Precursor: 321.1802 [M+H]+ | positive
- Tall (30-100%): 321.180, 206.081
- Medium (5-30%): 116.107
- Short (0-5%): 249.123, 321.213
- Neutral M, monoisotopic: 320.1736
- Formula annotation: C17H24N2O4
- m/z 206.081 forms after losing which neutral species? C6H13NO
- Double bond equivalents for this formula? 7
- Best-matching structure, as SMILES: C1c2occ(C(=O)N3CCOCCC3C)c2C(=O)NCC1(C)C
- MS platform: Orbitrap ID-X
- Collision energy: 20% (normalized)
